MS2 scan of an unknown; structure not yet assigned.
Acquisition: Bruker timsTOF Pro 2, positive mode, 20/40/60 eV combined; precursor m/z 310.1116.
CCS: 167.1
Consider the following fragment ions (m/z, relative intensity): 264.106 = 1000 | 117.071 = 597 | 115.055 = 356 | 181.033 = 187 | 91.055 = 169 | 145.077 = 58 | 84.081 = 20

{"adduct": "[M+H]+", "formula": "C15H19NO4S", "groups": "carboxylic acid; sulfonamide; benzene ring; pyrrolidine", "smiles": "CC1CCN(S(=O)(=O)c2ccc3c(c2)CCC3)C1C(=O)O", "name": "1-(2,3-dihydro-1H-indene-5-sulfonyl)-3-methylpyrrolidine-2-carboxylic acid"}
